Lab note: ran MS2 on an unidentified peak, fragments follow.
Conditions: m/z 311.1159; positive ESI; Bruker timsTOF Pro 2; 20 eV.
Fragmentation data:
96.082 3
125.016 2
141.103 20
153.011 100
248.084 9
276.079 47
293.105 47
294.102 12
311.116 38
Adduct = [M+H]+
Precursor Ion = C15H20ClN2O3+
Formula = C15H19ClN2O3
Groups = amide, alcohol, benzene ring, piperidine, aryl chloride
Smiles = Cc1c(Cl)cccc1C(=O)N1CCCC(O)(CC(N)=O)C1
